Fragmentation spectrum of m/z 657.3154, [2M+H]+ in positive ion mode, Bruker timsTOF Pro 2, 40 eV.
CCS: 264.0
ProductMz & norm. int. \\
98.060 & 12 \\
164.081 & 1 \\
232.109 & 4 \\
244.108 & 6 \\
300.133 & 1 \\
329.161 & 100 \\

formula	C17H20N4O3
groups	amide, secondary amine, benzene ring, pyrrolidine
smiles	O=C(Nc1ccc(OCc2noc(C3CC3)n2)cc1)C1CCNC1
